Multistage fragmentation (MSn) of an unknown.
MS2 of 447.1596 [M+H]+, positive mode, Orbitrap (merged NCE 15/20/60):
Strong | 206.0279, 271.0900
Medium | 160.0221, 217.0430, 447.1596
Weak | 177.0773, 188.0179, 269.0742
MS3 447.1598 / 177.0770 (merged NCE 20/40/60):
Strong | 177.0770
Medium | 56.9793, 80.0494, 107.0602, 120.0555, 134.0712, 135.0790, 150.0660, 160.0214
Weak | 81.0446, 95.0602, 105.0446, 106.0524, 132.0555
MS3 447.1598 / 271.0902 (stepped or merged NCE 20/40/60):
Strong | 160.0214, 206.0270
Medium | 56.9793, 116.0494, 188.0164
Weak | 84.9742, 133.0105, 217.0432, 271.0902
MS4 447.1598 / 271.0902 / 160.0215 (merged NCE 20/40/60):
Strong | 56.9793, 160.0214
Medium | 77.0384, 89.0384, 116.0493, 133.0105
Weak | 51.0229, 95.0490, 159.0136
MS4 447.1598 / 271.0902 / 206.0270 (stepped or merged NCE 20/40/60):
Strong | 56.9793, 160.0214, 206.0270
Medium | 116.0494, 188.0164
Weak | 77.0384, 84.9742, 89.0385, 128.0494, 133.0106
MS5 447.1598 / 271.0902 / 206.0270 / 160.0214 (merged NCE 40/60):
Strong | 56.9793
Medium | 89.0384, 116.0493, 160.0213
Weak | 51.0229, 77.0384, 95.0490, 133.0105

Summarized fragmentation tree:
C23H23N6O2S+, minus C15H14N2OS gives C8H9N4O+
C23H23N6O2S+, minus C8H8N4O gives C15H15N2OS+, minus C6H9NO gives C9H6NS+
Formula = C23H22N6O2S
Smiles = Cn1cc(-c2cnc(OC3CCN(C(=O)c4nc(-c5ccccc5)cs4)CC3)nc2)cn1
